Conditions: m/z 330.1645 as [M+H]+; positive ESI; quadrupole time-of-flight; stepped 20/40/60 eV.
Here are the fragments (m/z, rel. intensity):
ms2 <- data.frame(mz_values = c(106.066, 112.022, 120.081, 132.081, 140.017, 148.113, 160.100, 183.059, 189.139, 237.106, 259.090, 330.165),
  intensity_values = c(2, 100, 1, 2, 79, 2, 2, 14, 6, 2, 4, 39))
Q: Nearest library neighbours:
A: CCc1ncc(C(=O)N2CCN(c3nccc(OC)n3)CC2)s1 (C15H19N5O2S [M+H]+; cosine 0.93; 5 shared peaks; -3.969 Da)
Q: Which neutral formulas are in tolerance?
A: C18H23N3OS (+3.2 ppm), C12H25F2N3O3S (-3.8 ppm), C8H21F2N9OS (+4.4 ppm), C12H28NO7P (-9.5 ppm); 40 CHNOPSFCl formulas within 10 ppm
Q: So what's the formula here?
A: C18H23N3OS
Q: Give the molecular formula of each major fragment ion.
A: 259.090 C14H15N2OS+, 189.139 C12H17N2+, 183.059 C8H11N2OS+, 140.017 C6H6NOS+, 112.022 C5H6NS+
Q: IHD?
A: 9
Q: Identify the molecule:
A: 2-ethyl-1-(2-ethyl-1,3-thiazole-5-carbonyl)-4-phenylpiperazine
Q: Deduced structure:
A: CCc1ncc(C(=O)N2CCN(c3ccccc3)CC2CC)s1
